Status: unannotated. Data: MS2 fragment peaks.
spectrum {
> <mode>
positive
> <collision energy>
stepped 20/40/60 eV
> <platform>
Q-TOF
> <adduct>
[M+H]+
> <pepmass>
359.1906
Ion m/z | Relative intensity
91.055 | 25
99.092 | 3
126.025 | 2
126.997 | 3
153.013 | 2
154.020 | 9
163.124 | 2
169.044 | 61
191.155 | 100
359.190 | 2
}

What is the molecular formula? C19H26N4OS. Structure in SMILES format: CC(C)c1cnc(NC(=O)N2CCCN(Cc3ccccc3)CC2)s1. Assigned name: 4-benzyl-N-[5-(propan-2-yl)-1,3-thiazol-2-yl]-1,4-diazepane-1-carboxamide.
